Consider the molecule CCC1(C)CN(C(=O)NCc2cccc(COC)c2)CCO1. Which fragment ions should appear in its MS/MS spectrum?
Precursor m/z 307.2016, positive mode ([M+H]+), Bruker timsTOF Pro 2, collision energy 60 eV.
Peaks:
over 30%: 105.071 [C8H9+], 103.055 [C8H7+], 79.055 [C6H7+], 77.039 [C6H5+]. 5 to 30%: 146.061 [C9H8NO+], 115.055 [C9H7+], 99.069 [C5H9NO+], 98.097 [C6H12N+], 94.066 [C6H8N+], 91.055 [C7H7+], 70.065 [C4H8N+], 70.029 [C3H4NO+], 69.070 [C5H9+]. up to 5%: 130.123 [C7H16NO+], 128.062, 117.071 [C9H9+], 85.088 [C5H11N+], 84.081 [C5H10N+], 82.065 [C5H8N+], 80.050 [C5H6N+].
CCS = 176.1
